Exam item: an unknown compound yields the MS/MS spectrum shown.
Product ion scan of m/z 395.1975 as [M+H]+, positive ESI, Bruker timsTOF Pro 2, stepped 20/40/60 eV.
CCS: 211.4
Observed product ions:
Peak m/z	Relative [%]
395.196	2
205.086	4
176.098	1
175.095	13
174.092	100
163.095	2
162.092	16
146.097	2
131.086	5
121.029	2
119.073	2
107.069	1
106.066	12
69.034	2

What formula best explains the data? C23H26N2O4
Propose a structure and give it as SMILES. O=C(NCc1ccc(N2CCCC2=O)cc1)c1ccc(OCC2CCCO2)cc1
